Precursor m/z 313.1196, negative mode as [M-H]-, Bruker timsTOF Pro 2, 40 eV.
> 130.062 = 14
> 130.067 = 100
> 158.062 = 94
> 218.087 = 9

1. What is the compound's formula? C17H18N2O4
2. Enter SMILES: Cc1ccc(-c2ocnc2C(=O)N2CCCC(C(=O)O)C2)cc1
